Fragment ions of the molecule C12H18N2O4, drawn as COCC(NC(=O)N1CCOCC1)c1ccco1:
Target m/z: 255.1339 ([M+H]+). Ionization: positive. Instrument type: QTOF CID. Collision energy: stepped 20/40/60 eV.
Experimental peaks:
70.030	23
77.039	31
79.055	45
81.034	31
82.043	40
88.076	166
93.034	66
95.050	428
97.066	163
114.056	218
125.060	999
131.082	211
187.108	139
223.108	59
CCS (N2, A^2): 155.6
